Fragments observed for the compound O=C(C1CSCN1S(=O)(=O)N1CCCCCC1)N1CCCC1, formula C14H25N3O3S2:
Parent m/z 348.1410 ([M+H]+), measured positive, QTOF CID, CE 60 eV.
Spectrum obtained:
Medium [5-30%] | 68.050 [C4H6N+], 72.081 [C4H10N+], 86.006 [C3H4NS+], 88.022 [C3H6NS+], 98.097 [C6H12N+], 102.037 [C4H8NS+], 111.093 [C6H11N2+], 123.092 [C7H11N2+], 130.070 [C6H12NS+], 156.049 [C7H10NOS+], 158.064 [C7H12NOS+]
Strong [>30%] | 70.066 [C4H8N+], 84.081 [C5H10N+], 96.082 [C6H10N+], 98.061 [C5H8NO+], 124.077 [C7H10NO+], 126.092 [C7H12NO+], 134.028 [C4H8NO2S+], 139.087 [C7H11N2O+], 185.075 [C8H13N2OS+]
CCS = 174.4
